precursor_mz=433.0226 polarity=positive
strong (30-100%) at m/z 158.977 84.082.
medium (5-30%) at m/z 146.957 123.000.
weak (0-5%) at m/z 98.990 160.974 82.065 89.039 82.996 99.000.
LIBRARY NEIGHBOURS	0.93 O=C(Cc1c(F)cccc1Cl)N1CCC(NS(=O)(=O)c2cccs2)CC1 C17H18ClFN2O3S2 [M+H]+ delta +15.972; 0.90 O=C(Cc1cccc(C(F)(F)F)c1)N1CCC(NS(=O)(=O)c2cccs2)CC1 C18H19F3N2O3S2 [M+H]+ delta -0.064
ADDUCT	[M+H]+
FORMULA	C17H18Cl2N2O3S2
SMILES	c1ccsc1S(=O)(=O)NC1CCN(C(=O)Cc2ccc(Cl)c(Cl)c2)CC1
NAME	N-{1-[2-(3,4-dichlorophenyl)acetyl]piperidin-4-yl}thiophene-2-sulfonamide
INSTRUMENT	Bruker timsTOF Pro 2
COLLISION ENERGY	60 eV
